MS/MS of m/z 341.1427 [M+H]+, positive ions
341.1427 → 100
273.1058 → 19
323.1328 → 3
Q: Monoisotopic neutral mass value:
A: 340.1358
Q: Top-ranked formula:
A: C18H20N4OS
Q: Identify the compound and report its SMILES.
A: O=C(CCn1ccnc1)N1CCCC(c2nc3ccccc3s2)C1
Q: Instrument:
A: Orbitrap ID-X
Q: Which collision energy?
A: 15% (normalized)
